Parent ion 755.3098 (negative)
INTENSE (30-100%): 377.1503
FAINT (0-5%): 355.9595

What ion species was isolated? [2M-H]-. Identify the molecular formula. C22H22N2O4. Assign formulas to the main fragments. 377.1503 C22H21N2O4-. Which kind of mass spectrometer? Bruker timsTOF Pro 2. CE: 20 eV. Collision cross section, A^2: 266.6.
